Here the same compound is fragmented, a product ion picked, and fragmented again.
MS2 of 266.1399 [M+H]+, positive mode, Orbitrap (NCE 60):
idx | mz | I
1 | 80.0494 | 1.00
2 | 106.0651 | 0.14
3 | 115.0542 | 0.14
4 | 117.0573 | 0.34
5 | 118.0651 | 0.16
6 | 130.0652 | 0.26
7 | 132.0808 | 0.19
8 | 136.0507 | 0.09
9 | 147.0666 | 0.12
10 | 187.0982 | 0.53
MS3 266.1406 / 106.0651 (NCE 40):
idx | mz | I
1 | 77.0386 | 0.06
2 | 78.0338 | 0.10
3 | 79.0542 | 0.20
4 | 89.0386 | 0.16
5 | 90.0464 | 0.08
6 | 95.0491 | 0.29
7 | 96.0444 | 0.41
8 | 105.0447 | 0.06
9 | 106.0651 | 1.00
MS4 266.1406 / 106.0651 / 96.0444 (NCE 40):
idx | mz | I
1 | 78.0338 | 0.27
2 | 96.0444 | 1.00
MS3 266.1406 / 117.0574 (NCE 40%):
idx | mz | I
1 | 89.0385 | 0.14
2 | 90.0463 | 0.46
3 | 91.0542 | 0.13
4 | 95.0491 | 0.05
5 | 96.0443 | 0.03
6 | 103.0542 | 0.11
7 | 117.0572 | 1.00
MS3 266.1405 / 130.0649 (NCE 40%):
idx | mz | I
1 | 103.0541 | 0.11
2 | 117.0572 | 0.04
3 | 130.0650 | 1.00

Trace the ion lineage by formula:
C15H16N5+, minus C8H8N4 gives C7H8N+
C15H16N5+, minus C7H9N4 gives C8H7N+
C15H16N5+, minus C6H8N4 gives C9H8N+
{"formula": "C15H15N5", "smiles": "Cc1cc(C#N)nc(N2CCCC2c2cccnc2)n1"}
